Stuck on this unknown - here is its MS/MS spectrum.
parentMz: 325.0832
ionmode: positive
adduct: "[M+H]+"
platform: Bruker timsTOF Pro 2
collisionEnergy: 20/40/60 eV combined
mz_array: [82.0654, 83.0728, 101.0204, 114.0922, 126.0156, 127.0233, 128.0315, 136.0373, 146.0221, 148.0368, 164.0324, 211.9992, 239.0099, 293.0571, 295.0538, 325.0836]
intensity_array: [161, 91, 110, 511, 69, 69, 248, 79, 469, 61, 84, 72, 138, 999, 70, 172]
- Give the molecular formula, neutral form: C12H15F3N2O3S
- Write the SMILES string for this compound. COCC1CCCN1S(=O)(=O)c1ccc(C(F)(F)F)nc1
